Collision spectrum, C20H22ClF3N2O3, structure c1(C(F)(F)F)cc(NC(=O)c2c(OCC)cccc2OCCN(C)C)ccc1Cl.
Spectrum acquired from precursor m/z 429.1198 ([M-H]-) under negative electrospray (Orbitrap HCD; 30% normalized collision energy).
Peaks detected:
strong (>30%): 137.0602 401.0870 429.1183
medium (5-30%): 219.9773 358.0448 180.1023 193.9982 329.0060 330.0134
weak (<5%): 135.0447 163.0758 108.0213 135.0086
